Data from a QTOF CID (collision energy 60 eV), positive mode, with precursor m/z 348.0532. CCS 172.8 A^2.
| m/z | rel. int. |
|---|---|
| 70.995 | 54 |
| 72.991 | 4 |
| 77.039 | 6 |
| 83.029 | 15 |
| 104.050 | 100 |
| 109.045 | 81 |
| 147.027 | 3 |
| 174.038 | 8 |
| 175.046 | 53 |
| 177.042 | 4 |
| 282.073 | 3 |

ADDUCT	[M+H]+
NEUTRAL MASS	347.0450
FORMULA	C17H14FNO2S2
PRECURSOR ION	C17H15FNO2S2+
RDBE	11
SMILES	O=S(=O)(Cc1csc(-c2ccccc2)n1)Cc1ccccc1F
